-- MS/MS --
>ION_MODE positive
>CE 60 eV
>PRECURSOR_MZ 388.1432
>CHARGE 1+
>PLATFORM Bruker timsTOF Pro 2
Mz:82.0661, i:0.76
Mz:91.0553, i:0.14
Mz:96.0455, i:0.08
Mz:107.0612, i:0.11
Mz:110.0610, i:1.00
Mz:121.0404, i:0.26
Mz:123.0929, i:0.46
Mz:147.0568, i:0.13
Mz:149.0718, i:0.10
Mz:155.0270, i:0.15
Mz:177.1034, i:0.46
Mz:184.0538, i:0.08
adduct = [M+H]+
fragments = 155.0270 C8H8ClO+, 123.0929 C7H11N2+, 121.0404 C6H5N2O+, 110.0610 C6H8NO+, 82.0661 C5H8N+
formula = C20H22ClN3O3
groups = amide, lactam, benzene ring, pyridine, aryl chloride
smiles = CCN(C(=O)C1CC(=O)N(CCOc2ccccc2Cl)C1)c1cccnc1
name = 1-[2-(2-chlorophenoxy)ethyl]-N-ethyl-5-oxo-N-(pyridin-3-yl)pyrrolidine-3-carboxamide
